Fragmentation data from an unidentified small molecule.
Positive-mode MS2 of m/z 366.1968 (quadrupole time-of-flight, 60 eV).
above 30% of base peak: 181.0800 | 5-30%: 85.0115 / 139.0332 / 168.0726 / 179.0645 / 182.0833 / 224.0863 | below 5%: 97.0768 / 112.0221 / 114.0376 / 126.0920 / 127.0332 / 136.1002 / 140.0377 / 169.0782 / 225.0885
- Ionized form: [M+H]+
- Calculate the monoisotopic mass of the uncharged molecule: 365.1885
- Fragment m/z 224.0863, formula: C10H14N3OS+
- Formula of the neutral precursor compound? C17H27N5O2S
- Translate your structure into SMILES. NC(=O)CC1CCCN(C(=O)NCCc2csc(N3CCCC3)n2)C1
